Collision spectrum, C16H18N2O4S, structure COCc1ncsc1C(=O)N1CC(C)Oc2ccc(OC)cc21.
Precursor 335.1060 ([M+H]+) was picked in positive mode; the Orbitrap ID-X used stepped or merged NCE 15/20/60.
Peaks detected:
Product m/z|abundance|ion
98.0056|8|C4H4NS+
126.0006|16|C5H4NOS+
156.0113|29|C6H6NO2S+
162.0548|5|C9H8NO2+
188.0163|7|
218.0268|5|
275.0852|6|C14H15N2O2S+
303.0800|100|C15H15N2O3S+
